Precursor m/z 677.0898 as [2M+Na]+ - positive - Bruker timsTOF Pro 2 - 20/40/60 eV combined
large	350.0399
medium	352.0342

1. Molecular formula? C16H13N3OS2
2. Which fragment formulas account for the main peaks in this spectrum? 350.0399 C16H13N3NaOS2+
